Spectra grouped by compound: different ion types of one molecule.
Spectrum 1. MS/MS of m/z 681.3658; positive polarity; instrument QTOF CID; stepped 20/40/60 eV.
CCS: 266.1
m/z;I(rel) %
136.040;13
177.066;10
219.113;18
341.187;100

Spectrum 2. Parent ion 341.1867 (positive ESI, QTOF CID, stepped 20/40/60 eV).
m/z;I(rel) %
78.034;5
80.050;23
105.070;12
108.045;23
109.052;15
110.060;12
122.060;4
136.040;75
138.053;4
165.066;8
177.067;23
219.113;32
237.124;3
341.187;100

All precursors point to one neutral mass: 340.1793 from 681.3658 as [2M+H]+; 340.1794 from 341.1867 as [M+H]+.
Formula	C20H24N2O3
Fragments	from the [M+H]+ precursor, 219.113 C12H15N2O2+; 177.067 C9H9N2O2+; 136.040 C7H6NO2+; 108.045 C6H6NO+; 80.050 C5H6N+
Smiles	Cn1ccc(C(=O)N2CCC(OCCc3ccccc3)CC2)cc1=O
Name	1-methyl-4-[4-(2-phenylethoxy)piperidine-1-carbonyl]-1,2-dihydropyridin-2-one
